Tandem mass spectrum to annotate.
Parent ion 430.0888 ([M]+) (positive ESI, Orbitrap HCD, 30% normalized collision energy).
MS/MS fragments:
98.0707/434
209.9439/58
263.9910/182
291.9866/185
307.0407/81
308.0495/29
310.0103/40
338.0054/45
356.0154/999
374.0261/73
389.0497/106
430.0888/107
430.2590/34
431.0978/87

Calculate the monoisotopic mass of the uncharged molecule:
430.0900
Elemental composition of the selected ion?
C17H23ClN4O3S2+
Which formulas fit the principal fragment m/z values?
291.9866 C10H11ClNO3S2+; 263.9910 C9H11ClNO2S2+; 98.0707 C4H8N3+
Calculated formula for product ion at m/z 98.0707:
C4H8N3+
Fragment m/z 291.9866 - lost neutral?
C7H12N3
Proposed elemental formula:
C17H23ClN4O3S2
Sum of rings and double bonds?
8
Which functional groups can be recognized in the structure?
amide, sulfonamide, piperidine, thiophene, pyrazole, aryl chloride
SMILES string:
Cc1cc(NC(=O)C2CCN(S(=O)(=O)c3ccc(Cl)s3)CC2)n(C(C)C)n1
